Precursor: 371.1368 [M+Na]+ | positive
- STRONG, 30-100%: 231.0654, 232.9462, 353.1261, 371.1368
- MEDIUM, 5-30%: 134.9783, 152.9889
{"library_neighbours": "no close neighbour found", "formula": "C21H20N2O3", "fragments": "353.1261 C21H18N2NaO2+; 231.0654 C14H10NNaO+", "rdbe": "13", "smiles": "c1ccccc1C(O)(C(=O)NN=C(C)c1ccc(C)o1)c1ccccc1", "instrument": "Orbitrap ID-X", "collision_energy": "NCE 20/30/60 merged"}
